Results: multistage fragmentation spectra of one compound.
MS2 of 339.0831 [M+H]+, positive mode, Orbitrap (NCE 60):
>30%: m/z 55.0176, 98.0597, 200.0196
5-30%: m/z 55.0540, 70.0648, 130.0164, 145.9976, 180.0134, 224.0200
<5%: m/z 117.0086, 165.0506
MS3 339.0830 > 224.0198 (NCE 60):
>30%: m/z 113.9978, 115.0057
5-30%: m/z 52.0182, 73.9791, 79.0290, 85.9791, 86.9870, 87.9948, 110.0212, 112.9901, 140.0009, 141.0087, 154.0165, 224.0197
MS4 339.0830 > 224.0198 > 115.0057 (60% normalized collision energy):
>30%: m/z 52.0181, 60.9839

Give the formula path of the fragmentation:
C12H15ClF3N4O2+ -(C5H9NO2)-> C7H6ClF3N3+ -(C3H2F3N)-> C4H4ClN2+
Neutral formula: C12H14ClF3N4O2. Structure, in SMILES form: c1(Cl)cn(CC(F)(F)F)nc1NC(=O)CC1CCCC(=O)N1.
